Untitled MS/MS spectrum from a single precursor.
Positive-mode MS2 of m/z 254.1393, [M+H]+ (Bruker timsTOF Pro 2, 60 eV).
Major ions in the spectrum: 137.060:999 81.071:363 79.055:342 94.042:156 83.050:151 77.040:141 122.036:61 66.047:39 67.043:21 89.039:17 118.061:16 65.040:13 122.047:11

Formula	C13H19NO4
Smiles	N(CC1(O)CCOC1)C(=O)c1cc(C)c(CC)o1
